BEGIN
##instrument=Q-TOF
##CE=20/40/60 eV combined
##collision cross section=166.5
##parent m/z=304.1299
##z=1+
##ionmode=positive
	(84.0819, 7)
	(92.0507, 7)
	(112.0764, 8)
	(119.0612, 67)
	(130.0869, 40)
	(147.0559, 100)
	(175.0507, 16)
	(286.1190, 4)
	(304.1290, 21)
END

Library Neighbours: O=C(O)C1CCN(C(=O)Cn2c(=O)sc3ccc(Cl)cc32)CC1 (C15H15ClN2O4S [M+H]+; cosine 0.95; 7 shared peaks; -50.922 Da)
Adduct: [M+H]+
Formula: C15H17N3O4
Smiles: O=C(O)C1CCCN(C(=O)Cn2c(=O)[nH]c3ccccc32)C1
